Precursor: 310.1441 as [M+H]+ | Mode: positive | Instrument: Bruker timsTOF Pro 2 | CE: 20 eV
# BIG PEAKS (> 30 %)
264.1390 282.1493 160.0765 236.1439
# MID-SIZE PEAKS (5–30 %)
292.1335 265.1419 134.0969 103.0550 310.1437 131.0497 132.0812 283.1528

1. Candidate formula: C19H19NO3
2. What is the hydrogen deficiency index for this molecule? 11
3. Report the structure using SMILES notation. c1ccc(C(C)(CNC(=O)C2Cc3ccccc32)C(=O)O)cc1
